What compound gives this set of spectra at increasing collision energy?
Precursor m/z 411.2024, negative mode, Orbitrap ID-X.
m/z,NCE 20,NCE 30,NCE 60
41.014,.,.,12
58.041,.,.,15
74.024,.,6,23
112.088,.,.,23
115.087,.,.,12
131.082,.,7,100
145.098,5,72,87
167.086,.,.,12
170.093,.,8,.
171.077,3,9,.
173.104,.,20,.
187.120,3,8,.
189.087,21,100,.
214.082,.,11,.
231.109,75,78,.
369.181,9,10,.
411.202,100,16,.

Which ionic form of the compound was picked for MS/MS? [M-H]-. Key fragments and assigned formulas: 231.109 C8H15N4O4-; 214.082 C8H12N3O4-; 173.104 C6H13N4O2-; 167.086 C13H11-; 145.098 C6H13N2O2-; 115.087 C5H11N2O-; 112.088 C5H10N3-; 74.024 C2H4NO2-. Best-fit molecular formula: C22H28N4O4. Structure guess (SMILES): NC(N)=NCCCC(NC(=O)COCC(c1ccccc1)c1ccccc1)C(=O)O.
